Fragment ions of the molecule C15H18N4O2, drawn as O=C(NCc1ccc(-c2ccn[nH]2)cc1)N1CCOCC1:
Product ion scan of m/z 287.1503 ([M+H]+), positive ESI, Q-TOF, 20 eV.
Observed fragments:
major [30-100%]: 145.077 [C9H9N2+] 157.077 [C10H9N2+]. moderate [5-30%]: 88.077 [C4H10NO+] 114.056 [C5H8NO2+] 287.151 [C15H19N4O2+]. minor [0-5%]: 143.082 [C6H11N2O2+] 200.083 [C11H10N3O+].
Collision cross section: 171.7
